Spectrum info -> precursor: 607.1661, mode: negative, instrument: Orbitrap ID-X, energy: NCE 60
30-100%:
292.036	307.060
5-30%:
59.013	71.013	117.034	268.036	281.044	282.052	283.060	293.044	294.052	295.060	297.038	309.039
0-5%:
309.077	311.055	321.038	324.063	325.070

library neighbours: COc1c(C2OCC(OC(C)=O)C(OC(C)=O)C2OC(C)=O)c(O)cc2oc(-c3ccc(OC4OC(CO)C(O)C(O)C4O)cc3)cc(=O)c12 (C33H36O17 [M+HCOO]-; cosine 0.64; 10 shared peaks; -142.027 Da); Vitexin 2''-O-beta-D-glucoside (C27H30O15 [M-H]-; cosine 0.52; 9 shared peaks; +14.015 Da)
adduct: [M-H]-
candidate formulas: C28H32O15 (-1.2 ppm), C29H27F3N8S2 (-3.0 ppm), C29H30ClFN8S2 (+4.3 ppm); 475 CHNOPSFCl formulas within 5 ppm
formula: C28H32O15
fragments: 309.039 C17H9O6-, 307.060 C18H11O5-, 295.060 C17H11O5-, 293.044 C17H9O5-, 292.036 C17H8O5-, 282.052 C16H10O5-, 281.044 C16H9O5-, 59.013 C2H3O2-
class: Phenylpropanoids and polyketides > Flavonoids > Flavonoid glycosides
smiles: COc1cc2oc(-c3ccc(O)cc3)cc(=O)c2c(O)c1C1OC(CO)C(O)C(O)C1OC1OC(CO)C(O)C(O)C1O
name: Spinosin
